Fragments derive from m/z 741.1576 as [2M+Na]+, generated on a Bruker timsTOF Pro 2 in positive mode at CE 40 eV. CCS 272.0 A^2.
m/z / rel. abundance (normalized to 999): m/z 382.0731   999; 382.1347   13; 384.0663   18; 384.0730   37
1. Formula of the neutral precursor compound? C18H15ClFN3O2
